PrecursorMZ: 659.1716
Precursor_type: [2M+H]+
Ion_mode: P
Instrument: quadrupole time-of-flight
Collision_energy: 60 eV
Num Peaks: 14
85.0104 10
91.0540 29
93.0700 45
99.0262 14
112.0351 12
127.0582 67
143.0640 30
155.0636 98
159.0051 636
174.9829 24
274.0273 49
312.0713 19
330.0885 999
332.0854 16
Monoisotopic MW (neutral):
329.0810
Q: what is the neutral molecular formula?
C14H14F3N3OS
Can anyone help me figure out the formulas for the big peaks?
330.0885 C14H15F3N3OS+; 159.0051 C7H2F3O+; 155.0636 C7H11N2S+
Substructures:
amide, benzene ring, aryl fluoride
SMILES:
CC(C)(C)c1nnc(CNC(=O)c2ccc(F)c(F)c2F)s1
